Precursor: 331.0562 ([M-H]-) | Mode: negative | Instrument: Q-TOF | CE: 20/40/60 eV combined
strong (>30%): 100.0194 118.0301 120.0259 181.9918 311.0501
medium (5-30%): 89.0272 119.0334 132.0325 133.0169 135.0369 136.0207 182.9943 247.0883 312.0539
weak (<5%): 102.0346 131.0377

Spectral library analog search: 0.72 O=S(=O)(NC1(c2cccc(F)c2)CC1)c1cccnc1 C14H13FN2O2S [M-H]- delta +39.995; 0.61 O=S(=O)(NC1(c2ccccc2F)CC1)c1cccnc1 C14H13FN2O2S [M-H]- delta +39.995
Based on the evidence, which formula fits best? C16H13FN2O3S
What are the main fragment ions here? 311.0501 C16H11N2O3S-, 120.0259 C7H3FN-, 100.0194 C7H2N-
Connectivity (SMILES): N#Cc1ccc(S(=O)(=O)NC2c3ccccc3CC2O)c(F)c1
